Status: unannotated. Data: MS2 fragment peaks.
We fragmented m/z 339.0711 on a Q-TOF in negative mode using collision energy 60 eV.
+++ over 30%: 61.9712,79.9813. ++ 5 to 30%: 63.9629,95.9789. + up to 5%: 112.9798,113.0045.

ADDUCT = [M-H]-
PRECURSOR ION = C12H15N6O2S2-
FORMULA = C12H16N6O2S2
GROUPS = sulfonamide; piperidine; thiazole; pyrimidine
SMILES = c1ccnc(N2CCC(Nc3ncc(S(N)(=O)=O)s3)CC2)n1
